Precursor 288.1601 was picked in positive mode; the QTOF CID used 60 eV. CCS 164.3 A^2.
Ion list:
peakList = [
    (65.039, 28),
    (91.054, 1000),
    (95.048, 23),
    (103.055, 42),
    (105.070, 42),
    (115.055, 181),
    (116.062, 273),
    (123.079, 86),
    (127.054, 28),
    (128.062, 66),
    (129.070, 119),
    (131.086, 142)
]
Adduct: [M+H]+
Neutral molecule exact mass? 287.1521
PRECURSOR_FORMULA: C17H22NO3+
Fragmentation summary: 131.086 C10H11+, 129.070 C10H9+, 128.062 C10H8+, 116.062 C9H8+, 115.055 C9H7+, 105.070 C8H9+, 103.055 C8H7+, 91.054 C7H7+
Assign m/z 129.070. C10H9+
m/z 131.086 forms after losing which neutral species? C7H11NO3
What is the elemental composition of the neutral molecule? C17H21NO3
Rings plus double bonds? 8
Detected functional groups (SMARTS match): carboxylic acid; amide; benzene ring; pyrrolidine
Give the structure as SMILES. Cc1ccccc1C1(C(=O)N2CCC(C)(C(=O)O)C2)CC1
